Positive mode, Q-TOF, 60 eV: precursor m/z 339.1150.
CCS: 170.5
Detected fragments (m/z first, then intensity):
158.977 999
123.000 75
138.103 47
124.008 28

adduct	[M+H]+
formula	C16H20Cl2N4
fragments	158.977 C7H5Cl2+, 138.103 C7H12N3+, 123.000 C7H4Cl+
smiles	CN(Cc1cc(Cl)cc(Cl)c1)Cc1nnc2n1CCCCC2
